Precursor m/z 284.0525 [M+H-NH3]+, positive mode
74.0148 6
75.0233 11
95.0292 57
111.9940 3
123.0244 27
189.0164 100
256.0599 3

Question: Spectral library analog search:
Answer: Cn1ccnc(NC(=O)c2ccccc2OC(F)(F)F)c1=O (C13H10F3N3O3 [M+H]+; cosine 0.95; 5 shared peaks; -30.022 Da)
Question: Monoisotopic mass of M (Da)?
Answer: 300.0722
Question: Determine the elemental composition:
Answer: C13H11F3N2O3
Question: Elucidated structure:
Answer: C#CCC(NC(=O)c1ccccc1OC(F)(F)F)C(N)=O
Question: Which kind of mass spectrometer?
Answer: Bruker timsTOF Pro 2
Question: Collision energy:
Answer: 20/40/60 eV combined
Question: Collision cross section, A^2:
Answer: 155.7
